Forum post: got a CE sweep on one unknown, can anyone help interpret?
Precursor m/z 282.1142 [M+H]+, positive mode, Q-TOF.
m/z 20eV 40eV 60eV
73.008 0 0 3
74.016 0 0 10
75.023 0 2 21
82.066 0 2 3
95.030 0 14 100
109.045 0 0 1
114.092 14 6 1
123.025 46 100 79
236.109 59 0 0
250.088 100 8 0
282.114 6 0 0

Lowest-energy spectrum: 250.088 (C13H13FNO3+) on top. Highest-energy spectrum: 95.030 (C6H4F+) on top.
Fragments	250.088 C13H13FNO3+; 236.109 C13H15FNO2+; 123.025 C7H4FO+; 114.092 C6H12NO+; 95.030 C6H4F+; 75.023 C6H3+; 74.016 C6H2+
Formula	C14H16FNO4
Smiles	COCC1(C(=O)O)CCCN1C(=O)c1ccccc1F
